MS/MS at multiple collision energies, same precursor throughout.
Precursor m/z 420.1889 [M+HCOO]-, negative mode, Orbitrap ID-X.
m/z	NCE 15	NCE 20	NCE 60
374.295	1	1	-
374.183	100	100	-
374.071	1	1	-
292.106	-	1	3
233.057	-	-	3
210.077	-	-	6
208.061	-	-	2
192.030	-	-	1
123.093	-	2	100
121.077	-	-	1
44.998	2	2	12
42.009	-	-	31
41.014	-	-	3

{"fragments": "374.183 C18H24N5O4-", "formula": "C18H25N5O4", "smiles": "COc1cc(C(=O)NCc2nnnn2C2CCCCC2)cc(OC)c1OC"}
